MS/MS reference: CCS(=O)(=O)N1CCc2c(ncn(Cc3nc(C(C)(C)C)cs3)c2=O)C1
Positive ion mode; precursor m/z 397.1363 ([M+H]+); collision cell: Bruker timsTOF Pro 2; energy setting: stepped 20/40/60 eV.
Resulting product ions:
strong (>30%): 154.070 397.137
medium (5-30%): 113.043 99.027
weak (<5%): 93.071 139.046 127.058 108.081 77.040 79.055
